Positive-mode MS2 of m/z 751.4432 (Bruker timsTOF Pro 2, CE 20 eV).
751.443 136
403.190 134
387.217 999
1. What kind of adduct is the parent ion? [2M+Na]+
2. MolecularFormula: C22H28N4O
3. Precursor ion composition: C44H56N8NaO2+
